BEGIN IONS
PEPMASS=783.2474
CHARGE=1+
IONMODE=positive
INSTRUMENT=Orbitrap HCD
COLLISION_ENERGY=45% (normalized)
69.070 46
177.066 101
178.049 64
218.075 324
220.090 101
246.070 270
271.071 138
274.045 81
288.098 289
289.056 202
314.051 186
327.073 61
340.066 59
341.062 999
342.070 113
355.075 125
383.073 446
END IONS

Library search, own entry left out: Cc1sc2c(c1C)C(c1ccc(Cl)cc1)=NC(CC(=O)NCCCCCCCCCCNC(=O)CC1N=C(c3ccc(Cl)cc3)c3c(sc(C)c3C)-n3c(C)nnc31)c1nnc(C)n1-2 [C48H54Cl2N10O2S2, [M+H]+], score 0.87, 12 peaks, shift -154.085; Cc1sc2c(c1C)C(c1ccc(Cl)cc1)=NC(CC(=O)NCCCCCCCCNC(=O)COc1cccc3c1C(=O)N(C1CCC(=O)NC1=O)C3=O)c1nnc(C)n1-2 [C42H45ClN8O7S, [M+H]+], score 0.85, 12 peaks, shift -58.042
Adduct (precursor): [M+H]+
Neutral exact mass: 782.2402
Identify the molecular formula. C39H39ClN8O6S
Which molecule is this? PROTAC BET Degrader-10
Putative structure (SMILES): Cc1sc2c(c1C)C(c1ccc(Cl)cc1)=NC(CC(=O)NCCCCCC(=O)NCc1cccc3c1C(=O)N(C1CCC(=O)NC1=O)C3=O)c1nnc(C)n1-2
